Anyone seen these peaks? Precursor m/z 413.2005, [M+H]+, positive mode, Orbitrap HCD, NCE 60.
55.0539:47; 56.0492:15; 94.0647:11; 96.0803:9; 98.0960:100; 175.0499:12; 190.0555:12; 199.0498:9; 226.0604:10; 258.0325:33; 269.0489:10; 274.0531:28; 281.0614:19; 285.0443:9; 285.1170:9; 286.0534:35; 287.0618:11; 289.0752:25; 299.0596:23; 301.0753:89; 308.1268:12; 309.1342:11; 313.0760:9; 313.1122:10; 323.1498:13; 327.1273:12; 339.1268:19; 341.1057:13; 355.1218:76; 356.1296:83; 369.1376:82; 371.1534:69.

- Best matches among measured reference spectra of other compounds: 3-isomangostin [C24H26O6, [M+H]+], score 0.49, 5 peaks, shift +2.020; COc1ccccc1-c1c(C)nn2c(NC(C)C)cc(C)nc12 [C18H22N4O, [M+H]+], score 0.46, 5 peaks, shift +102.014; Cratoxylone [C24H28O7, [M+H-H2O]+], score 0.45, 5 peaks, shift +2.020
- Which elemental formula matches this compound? C22H28N4O2S
- Deduced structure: CCCOc1ccc(-c2nc(SC)nc(N3CCC(C)CC3)c2C#N)cc1OC
